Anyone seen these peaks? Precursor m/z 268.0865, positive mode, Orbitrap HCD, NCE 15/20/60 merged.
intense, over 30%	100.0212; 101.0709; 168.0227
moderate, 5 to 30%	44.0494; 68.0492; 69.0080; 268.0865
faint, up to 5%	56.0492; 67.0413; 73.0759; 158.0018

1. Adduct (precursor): [M+H]+
2. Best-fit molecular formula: C10H13N5O2S
3. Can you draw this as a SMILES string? O=C(Nc1nc(C2CC2)ns1)NC1CCNC1=O
